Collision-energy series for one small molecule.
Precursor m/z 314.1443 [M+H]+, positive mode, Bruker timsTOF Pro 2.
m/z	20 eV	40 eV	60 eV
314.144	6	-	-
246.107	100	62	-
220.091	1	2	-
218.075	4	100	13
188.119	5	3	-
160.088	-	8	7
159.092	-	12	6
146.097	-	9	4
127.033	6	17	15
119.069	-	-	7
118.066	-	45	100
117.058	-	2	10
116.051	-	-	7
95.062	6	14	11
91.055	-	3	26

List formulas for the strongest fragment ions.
246.107 C13H16N3S+; 218.075 C11H12N3S+; 127.033 C5H7N2S+; 95.062 C5H7N2+; 91.055 C7H7+
What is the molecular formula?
C16H19N5S
What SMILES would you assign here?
n1ccn(CCSc2nnc(-c3ccc(C)cc3)n2CC)c1
